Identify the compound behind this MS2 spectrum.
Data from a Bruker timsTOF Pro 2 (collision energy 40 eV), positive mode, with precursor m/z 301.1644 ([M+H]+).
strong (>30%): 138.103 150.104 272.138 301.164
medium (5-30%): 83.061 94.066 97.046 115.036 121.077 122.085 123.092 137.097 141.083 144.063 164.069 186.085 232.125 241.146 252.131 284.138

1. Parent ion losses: H3N (ammonia) to 284.138
2. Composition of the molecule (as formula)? C14H19F3N4
3. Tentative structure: CCc1nc(C)cc(NCC23CNCC2(C(F)(F)F)C3)n1
